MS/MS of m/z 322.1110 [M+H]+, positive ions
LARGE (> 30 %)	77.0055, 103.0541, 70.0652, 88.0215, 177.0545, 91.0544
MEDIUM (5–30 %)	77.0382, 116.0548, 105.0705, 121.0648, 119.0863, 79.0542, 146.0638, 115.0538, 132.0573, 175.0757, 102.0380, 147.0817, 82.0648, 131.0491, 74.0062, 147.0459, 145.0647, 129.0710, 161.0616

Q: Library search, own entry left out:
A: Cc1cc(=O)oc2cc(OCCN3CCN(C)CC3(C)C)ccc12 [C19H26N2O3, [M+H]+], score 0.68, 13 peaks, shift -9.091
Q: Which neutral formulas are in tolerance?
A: C16H19NO4S (+0.8 ppm), C11H17ClF5N3 (+1.9 ppm), C14H16FN5OS (-7.0 ppm); 50 CHNOPSFCl formulas within 10 ppm
Q: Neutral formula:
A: C16H19NO4S
Q: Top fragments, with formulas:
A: 177.0545 C10H9O3+, 116.0548 C5H10NS+, 103.0541 C8H7+, 88.0215 C3H6NS+, 79.0542 C6H7+, 77.0382 C6H5+, 77.0055 C2H5OS+, 70.0652 C4H8N+
Q: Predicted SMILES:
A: Cc1cc(=O)oc2cc(OCCN3CCS(=O)CC3)ccc12
Q: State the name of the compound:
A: 4-{2-[(4-methyl-2-oxo-2H-chromen-7-yl)oxy]ethyl}-1lambda4-thiomorpholin-1-one
Q: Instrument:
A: Bruker timsTOF Pro 2
Q: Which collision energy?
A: 60 eV
Q: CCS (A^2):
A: 181.9
